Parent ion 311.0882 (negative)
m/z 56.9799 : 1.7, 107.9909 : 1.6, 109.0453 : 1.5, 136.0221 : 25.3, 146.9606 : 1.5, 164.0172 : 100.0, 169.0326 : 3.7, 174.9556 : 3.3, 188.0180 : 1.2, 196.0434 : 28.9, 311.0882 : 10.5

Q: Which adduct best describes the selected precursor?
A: [M-H]-
Q: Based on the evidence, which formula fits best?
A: C14H20N2O2S2
Q: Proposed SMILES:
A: CCCCNC(=S)Nc1sc2c(c1C(=O)OC)CCC2
Q: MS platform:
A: Orbitrap ID-X
Q: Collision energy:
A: NCE 15/20/30/60 merged
